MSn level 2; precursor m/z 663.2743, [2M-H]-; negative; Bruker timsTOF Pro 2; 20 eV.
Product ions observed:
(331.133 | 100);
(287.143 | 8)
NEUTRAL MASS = 332.1406
FORMULA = C14H24N2O5S
RDBE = 4
GROUPS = carboxylic acid; amide; sulfonamide; piperidine
SMILES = CS(=O)(=O)N1CCC(NC(=O)C2(C(=O)O)CCCCC2)CC1
NAME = 1-[(1-methanesulfonylpiperidin-4-yl)carbamoyl]cyclohexane-1-carboxylic acid
